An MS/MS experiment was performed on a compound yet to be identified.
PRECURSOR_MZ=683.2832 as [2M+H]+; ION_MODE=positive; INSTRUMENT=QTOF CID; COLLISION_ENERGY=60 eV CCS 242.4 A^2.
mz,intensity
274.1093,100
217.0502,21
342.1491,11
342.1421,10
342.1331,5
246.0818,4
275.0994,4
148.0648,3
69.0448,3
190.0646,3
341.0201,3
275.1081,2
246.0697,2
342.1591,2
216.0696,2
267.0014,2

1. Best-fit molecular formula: C18H19N3O4
2. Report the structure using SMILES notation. COc1ccc2c(CC(=O)NCCCn3ccnc3)cc(=O)oc2c1
